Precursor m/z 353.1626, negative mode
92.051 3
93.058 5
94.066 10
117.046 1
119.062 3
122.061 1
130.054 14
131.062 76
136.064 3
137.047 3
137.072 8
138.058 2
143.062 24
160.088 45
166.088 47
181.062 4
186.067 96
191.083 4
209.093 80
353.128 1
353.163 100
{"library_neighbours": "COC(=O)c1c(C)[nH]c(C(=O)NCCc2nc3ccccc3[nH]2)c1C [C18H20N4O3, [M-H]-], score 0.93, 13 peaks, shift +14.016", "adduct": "[M-H]-", "formula": "C19H22N4O3", "precursor_ion": "C19H21N4O3-", "smiles": "CCOC(=O)c1c(C)[nH]c(C(=O)NCCc2nc3ccccc3[nH]2)c1C", "instrument": "Bruker timsTOF Pro 2", "collision_energy": "20/40/60 eV combined", "ccs": "189.1"}
